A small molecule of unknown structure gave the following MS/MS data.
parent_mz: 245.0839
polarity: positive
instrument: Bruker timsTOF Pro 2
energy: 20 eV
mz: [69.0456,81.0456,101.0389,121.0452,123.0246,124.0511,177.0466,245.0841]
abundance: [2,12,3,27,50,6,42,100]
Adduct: [M+H]+
Formula: C12H9FN4O
Smiles: Fc1ccccc1-c1nnc(Cn2ccnc2)o1
